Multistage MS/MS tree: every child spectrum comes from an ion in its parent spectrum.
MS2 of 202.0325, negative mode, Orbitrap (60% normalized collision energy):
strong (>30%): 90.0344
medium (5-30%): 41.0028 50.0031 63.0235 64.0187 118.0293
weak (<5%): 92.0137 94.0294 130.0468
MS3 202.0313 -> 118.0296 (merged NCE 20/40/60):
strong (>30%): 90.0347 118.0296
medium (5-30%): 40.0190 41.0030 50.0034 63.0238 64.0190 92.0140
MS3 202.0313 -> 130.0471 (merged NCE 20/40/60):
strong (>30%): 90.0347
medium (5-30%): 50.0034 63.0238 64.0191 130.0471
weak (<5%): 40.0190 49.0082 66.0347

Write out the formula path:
C8H6F2NO3- -(CH2F2O2)-> C7H4NO-
C8H6F2NO3- -(C2O3)-> C6H6F2N-
{"adduct": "[M-H]-", "formula": "C8H7F2NO3", "smiles": "O=C(O)c1ccn(CC(F)F)c(=O)c1"}
